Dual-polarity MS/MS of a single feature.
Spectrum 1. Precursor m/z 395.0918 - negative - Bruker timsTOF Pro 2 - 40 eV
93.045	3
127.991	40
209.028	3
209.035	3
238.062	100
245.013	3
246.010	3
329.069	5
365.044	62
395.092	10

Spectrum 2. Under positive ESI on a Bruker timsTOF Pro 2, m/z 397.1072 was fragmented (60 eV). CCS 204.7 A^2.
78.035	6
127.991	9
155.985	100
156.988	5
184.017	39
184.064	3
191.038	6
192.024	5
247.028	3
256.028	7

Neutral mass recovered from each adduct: 396.0991 from 395.0918 as [M-H]-; 396.0999 from 397.1072 as [M+H]+.
Proposed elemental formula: C20H17ClN4O3. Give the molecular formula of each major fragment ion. from the [M-H]- precursor, 365.044 C18H10ClN4O3-; 238.062 C13H8N3O2-; 209.035 C12H5N2O2-; 127.991 C5H3ClNO-; 93.045 C5H5N2-. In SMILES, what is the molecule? CCOc1ncc(C(=O)Nc2cccc(C(=O)Nc3ccccn3)c2)cc1Cl. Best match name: 5-chloro-6-ethoxy-N-{3-[(pyridin-2-yl)carbamoyl]phenyl}pyridine-3-carboxamide.
